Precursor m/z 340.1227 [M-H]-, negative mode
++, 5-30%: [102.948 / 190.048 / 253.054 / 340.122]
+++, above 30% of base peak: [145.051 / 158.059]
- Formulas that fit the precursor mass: C14H17F2N5O3 (+0.1 ppm), C11H22Cl2FN7 (+0.6 ppm), C17H19N5OS (-3.1 ppm); 27 CHNOPSFCl formulas within 5 ppm
- MolecularFormula: C17H19N5OS
- How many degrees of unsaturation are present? 11
- Molecular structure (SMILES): C(Nc1ncnc2ncccc12)C(c1ccsc1)N1CCOCC1
- Which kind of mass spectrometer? Orbitrap ID-X
- Which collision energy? 45% (normalized)
